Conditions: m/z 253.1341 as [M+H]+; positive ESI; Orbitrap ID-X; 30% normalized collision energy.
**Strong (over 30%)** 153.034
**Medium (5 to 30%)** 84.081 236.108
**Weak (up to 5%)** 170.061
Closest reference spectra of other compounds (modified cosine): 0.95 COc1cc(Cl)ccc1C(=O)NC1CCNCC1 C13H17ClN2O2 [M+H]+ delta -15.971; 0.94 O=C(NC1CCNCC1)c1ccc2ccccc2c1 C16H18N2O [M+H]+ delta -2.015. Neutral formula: C13H17FN2O2. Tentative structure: COc1ccc(C(=O)NCC2(CN)CC2)cc1F.
